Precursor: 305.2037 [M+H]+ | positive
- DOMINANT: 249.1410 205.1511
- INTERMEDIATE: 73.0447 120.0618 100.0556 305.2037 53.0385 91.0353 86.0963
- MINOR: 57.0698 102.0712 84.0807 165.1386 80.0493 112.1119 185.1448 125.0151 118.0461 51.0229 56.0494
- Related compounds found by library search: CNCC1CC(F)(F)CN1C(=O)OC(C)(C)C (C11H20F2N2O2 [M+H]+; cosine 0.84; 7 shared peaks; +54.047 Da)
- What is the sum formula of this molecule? C15H26F2N2O2
- Class-specific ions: 84.0807 = tetrahydropyridinium (piperidine type), 57.0698 = butyl cation
- Enter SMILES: CC(C)(C)OC(=O)N1CCC(N2CCCCC2)C(F)(F)C1
- Which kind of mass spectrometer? Orbitrap ID-X, MSn scans merged into one pseudo-MS2
- Energy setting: stepped or merged NCE 15/20/40/60
